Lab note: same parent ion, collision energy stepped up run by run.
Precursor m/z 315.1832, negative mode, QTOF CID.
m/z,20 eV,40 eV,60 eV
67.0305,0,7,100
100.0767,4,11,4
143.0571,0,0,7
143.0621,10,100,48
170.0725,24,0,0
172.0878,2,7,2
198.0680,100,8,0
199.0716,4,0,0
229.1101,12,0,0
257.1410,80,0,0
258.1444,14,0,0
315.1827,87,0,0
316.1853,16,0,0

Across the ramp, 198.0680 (C11H8N3O-) is the base peak at the low end and 67.0305 (C3H3N2-) at the high end.
1. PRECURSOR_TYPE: [M-H]-
2. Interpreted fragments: 257.1410 C14H17N4O-, 229.1101 C12H13N4O-, 198.0680 C11H8N3O-, 170.0725 C10H8N3-, 143.0621 C9H7N2-, 100.0767 C5H10NO-, 67.0305 C3H3N2-
3. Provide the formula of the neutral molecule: C17H24N4O2
4. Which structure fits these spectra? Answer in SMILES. CCN(CC(C)(C)O)C(=O)NCc1cccc(-n2ccnc2)c1
